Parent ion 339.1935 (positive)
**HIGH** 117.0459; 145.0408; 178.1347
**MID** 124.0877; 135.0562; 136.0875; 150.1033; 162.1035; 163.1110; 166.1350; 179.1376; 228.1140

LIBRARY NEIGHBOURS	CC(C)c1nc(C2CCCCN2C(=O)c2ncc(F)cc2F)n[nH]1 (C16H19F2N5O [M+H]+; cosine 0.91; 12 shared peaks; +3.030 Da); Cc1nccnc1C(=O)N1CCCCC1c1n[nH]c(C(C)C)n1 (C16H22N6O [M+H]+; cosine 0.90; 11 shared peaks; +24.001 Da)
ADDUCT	[M+H]+
FORMULA	C18H22N6O
NAME	2-methyl-6-{2-[5-(propan-2-yl)-1H-1,2,4-triazol-3-yl]piperidine-1-carbonyl}pyridine-3-carbonitrile
SMILES	C1(c2n[nH]c(C(C)C)n2)CCCCN1C(=O)c1ccc(C#N)c(C)n1
INSTRUMENT	Bruker timsTOF Pro 2
COLLISION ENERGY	40 eV
CCS	186.8
